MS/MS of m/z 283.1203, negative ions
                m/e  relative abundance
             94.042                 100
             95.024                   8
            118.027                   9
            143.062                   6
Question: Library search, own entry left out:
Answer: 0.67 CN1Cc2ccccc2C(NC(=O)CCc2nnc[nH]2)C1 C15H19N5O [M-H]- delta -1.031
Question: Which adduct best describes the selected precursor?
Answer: [M-H]-
Question: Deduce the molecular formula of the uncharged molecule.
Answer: C15H16N4O2
Question: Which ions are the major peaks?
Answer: 143.062 C9H7N2-; 94.042 C4H4N3-
Question: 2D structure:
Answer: c1(C(=O)NCCC)cccc(C(=O)Nc2cnccn2)c1
Question: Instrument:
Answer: Bruker timsTOF Pro 2
Question: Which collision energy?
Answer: 60 eV
Question: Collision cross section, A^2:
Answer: 178.3
